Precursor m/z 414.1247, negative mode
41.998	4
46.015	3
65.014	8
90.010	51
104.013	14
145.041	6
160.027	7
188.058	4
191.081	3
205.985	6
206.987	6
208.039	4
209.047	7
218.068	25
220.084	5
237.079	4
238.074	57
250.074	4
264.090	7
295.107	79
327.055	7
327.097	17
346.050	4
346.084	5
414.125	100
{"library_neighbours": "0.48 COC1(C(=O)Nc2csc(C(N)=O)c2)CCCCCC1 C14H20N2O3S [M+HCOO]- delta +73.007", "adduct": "[M-H]-", "candidate_formulas": "C19H21N5O4S (+1.3 ppm), C10H21F4N5O8 (-1.6 ppm), C22H18ClN7 (+1.8 ppm), C15H28F2N3O2PS2 (-2.1 ppm), C14H21F4N5O3S (+4.5 ppm); 90 CHNOPSFCl formulas within 5 ppm", "formula": "C19H21N5O4S", "smiles": "N#Cc1c(N2CCOCC2)n[nH]c1NC(=O)c1ccc(S(=O)(=O)CC2CC2)cc1", "instrument": "Orbitrap ID-X", "collision_energy": "stepped or merged NCE 20/45/60"}
